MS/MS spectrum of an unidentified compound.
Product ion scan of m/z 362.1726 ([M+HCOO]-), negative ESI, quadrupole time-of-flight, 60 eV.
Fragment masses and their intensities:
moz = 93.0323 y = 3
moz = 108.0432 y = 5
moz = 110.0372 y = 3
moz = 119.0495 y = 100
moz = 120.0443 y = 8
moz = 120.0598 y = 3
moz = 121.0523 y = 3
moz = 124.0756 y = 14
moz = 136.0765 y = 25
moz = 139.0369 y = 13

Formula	C17H23N3O3
Smiles	CC(NC(=O)NCc1nc(C(C)(C)C)co1)c1cccc(O)c1
